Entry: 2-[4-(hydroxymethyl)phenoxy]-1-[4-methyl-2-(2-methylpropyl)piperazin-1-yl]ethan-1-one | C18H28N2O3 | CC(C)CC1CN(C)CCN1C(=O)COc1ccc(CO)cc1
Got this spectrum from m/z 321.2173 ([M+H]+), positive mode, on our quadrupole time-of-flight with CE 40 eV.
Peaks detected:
mz <- c(85.0527, 89.0390, 91.0545, 98.0846, 99.0682, 107.0494, 114.1281, 119.0494, 126.1280, 137.0597, 146.0604, 155.1545, 157.1704, 178.0868, 190.0865, 208.0971)
intensity <- c(100, 32, 22, 27, 19, 97, 44, 49, 20, 57, 89, 26, 54, 33, 82, 66)
annotation <- c("C4H7NO+", "C7H5+", "C7H7+", "C5H10N2+", "C5H9NO+", "C7H7O+", "C7H16N+", "C8H7O+", "C8H16N+", "C8H9O2+", "C9H8NO+", "C9H19N2+", "C9H21N2+", "C10H12NO2+", "C11H12NO2+", "C11H14NO3+")
